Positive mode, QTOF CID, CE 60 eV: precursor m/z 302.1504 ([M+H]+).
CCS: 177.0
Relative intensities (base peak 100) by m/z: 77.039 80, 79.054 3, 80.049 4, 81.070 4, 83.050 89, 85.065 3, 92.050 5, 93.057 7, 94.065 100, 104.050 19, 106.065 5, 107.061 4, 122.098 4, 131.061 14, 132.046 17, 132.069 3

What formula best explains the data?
C16H19N3O3
Identify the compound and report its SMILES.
c1(CC2CCOCC2)nc(CC(=O)Nc2ccccc2)no1
